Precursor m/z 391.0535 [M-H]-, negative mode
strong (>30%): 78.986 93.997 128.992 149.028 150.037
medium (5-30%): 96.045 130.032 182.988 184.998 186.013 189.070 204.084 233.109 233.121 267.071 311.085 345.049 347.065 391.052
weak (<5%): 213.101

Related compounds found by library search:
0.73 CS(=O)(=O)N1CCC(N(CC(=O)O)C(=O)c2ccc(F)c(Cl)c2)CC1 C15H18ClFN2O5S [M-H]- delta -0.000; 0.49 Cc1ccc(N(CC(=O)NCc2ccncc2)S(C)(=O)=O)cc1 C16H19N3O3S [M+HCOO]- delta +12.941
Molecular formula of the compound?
C15H18ClFN2O5S
Predicted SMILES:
CS(=O)(=O)N1CCC(N(CC(=O)O)C(=O)c2ccc(F)cc2Cl)CC1
Instrument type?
Bruker timsTOF Pro 2
Which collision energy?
40 eV
CCS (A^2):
182.9
